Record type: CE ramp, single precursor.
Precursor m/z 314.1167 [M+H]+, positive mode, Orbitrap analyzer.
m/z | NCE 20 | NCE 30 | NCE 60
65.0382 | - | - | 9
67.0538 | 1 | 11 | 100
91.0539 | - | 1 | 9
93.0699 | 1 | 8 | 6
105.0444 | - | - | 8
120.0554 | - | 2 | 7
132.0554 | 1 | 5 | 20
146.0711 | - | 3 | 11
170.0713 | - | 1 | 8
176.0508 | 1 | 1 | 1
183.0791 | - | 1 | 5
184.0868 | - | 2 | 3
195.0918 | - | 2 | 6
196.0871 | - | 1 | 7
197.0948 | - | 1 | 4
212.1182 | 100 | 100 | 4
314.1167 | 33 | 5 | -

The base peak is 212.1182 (C13H14N3+) when the collision energy is low and 67.0538 (C5H7+) when it is high.
FORMULA	C16H16ClN5
SMILES	N#Cc1ncccc1N1C2CCC1CC(n1cc(Cl)cn1)C2
